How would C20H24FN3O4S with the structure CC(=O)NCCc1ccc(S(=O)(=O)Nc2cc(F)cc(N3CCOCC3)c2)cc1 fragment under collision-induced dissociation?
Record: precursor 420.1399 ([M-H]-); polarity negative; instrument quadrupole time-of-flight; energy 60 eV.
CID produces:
90.0477:44 106.0423:13 126.0361:7 143.0614:11[C9H7N2-] 144.0692:7[C9H8N2-] 151.0679:9[C8H8FN2-] 154.0102:89 162.0929:8[C10H12NO-] 165.0845:5[C9H10FN2-] 194.0861:26 195.0940:38[C10H12FN2O-] 226.0537:8[C10H12NO3S-] 227.1000:7 241.1152:6 263.0429:12 264.1138:5 290.0655:8[C15H13FNO2S-] 291.0619:100[C14H12FN2O2S-] 303.0600:5 317.0771:48[C16H14FN2O2S-]
